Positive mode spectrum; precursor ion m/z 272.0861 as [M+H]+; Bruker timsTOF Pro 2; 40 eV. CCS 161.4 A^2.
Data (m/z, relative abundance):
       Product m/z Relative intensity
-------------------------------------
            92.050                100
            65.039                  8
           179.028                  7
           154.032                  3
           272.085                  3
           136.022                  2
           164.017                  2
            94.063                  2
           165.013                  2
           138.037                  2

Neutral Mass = 271.0779
Precursor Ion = C14H14N3OS+
Fragments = 179.028 C8H7N2OS+; 92.050 C6H6N+
Formula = C14H13N3OS
Smiles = CCc1cc2c(=O)n(Cc3ccccn3)cnc2s1
